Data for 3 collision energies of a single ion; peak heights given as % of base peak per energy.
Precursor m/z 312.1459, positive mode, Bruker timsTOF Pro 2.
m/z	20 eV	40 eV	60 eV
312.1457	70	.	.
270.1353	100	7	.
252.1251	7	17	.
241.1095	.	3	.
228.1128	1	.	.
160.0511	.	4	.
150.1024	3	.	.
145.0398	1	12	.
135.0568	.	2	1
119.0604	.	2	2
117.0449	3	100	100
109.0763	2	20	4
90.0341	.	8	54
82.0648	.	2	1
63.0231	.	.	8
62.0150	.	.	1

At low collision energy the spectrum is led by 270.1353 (C14H16N5O+); at high energy, 117.0449 (C7H5N2+) takes over.
- Which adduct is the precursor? [M+H]+
- Which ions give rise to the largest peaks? 270.1353 C14H16N5O+, 252.1251 C14H14N5+, 145.0398 C8H5N2O+, 117.0449 C7H5N2+, 109.0763 C6H9N2+, 90.0341 C6H4N+
- Which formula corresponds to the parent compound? C16H17N5O2
- SMILES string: Cc1nc(C2CCCN(C(=O)c3ccc(C#N)c(C)n3)C2)no1
